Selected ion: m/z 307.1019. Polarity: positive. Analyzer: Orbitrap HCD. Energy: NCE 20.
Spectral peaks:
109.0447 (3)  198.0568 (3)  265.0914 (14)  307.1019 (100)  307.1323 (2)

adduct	[M+H]+
neutral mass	306.0951
candidate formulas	C18H20Cl2 (+1.4 ppm), C14H15FN4OS (-1.4 ppm), C8H14F4N4O4 (-1.6 ppm), C6H17ClF2N8S (-2.4 ppm), C15H21Cl2FO (-2.4 ppm); 25 CHNOPSFCl formulas within 5 ppm
formula	C14H15FN4OS
precursor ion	C14H16FN4OS+
fragments	265.0914 C12H14FN4S+; 198.0568 C7H10N4OS+; 109.0447 C7H6F+
smiles	CC(=O)N1CCCn2c(SCc3ccc(F)cc3)nnc21
